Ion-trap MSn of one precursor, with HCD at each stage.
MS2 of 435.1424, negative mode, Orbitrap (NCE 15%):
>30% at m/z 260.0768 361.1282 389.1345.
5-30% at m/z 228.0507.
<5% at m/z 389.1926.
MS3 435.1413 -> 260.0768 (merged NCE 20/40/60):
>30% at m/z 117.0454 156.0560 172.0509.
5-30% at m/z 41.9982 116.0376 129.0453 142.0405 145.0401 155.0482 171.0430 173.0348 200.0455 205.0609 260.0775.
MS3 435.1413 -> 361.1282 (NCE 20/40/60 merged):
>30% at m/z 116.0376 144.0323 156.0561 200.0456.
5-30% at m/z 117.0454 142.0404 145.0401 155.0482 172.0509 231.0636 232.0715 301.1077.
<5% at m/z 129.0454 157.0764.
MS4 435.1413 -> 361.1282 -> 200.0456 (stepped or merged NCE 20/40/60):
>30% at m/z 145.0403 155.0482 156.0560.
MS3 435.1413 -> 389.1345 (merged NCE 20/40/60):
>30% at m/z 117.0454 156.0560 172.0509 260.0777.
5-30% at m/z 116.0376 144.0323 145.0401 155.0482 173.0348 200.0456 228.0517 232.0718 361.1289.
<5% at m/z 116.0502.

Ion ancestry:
C21H19N6O5- -(C10H9NO2)-> C11H10N5O3-
C21H19N6O5- -(CH2O2)-> C20H17N6O3-
Ionized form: [M+HCOO]-
What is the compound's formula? C20H18N6O3
Class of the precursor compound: Benzene and substituted derivatives
Top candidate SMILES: COC(=O)C(Cc1c[nH]c2ccccc12)NC(=O)c1ccc(-n2cnnn2)cc1
